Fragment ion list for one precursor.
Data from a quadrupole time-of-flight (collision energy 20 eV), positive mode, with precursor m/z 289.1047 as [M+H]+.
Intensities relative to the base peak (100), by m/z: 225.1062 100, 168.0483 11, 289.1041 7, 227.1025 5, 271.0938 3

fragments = 225.1062 C11H17N2OS+, 168.0483 C8H10NOS+
formula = C12H20N2O2S2
groups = amide; thiazole
smiles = s1cc(C(=O)NCC(C)S(C)=O)nc1C(C)(C)C
